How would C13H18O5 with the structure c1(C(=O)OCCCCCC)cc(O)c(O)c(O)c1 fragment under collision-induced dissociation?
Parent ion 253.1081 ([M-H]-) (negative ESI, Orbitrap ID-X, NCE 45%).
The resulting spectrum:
-----
124.016:999
125.024:503
169.014:163
140.011:147
139.003:98
111.008:83
253.107:70
136.988:60
168.006:54
127.003:43
123.008:35
82.006:20
-----
